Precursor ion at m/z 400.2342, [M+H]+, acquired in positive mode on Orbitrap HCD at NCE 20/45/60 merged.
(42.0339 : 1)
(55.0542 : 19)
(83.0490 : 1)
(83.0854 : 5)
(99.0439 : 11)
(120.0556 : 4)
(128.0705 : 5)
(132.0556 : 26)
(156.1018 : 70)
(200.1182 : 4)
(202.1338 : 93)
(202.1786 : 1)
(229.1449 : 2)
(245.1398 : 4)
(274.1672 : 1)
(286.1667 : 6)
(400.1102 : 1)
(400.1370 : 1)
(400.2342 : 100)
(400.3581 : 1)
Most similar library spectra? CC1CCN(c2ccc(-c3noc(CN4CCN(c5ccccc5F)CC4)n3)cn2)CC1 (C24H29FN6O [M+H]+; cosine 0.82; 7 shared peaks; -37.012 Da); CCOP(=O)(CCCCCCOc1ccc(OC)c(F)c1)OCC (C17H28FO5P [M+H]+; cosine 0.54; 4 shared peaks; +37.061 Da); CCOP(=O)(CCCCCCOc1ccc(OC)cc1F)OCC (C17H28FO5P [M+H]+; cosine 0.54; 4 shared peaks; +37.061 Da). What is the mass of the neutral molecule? 399.2270. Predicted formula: C21H29N5O3. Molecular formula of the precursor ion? C21H30N5O3+. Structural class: Azaspirodecane derivatives. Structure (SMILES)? CC1CCCN(c2ccc(-c3noc(CN4CCC5(CC4)OCCO5)n3)cn2)C1.
